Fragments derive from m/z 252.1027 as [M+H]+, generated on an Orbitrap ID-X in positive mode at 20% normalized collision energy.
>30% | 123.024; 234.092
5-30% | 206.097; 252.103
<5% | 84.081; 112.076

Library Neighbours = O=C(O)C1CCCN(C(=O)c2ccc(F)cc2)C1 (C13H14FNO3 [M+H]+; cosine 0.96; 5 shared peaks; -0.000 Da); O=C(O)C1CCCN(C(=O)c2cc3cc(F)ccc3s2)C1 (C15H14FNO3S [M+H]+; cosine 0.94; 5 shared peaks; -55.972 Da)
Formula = C13H14FNO3
Fragments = 234.092 C13H13FNO2+; 206.097 C12H13FNO+; 123.024 C7H4FO+
Diagnostic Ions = 84.081 = tetrahydropyridinium (piperidine type)
Groups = carboxylic acid, amide, benzene ring, piperidine, aryl fluoride
Smiles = O=C(O)C1CCCN(C(=O)c2ccccc2F)C1
